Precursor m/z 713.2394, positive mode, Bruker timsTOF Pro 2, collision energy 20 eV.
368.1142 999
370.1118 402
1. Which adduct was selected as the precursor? [2M+Na]+
2. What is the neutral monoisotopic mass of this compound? 345.1244
3. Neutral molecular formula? C18H20ClN3O2
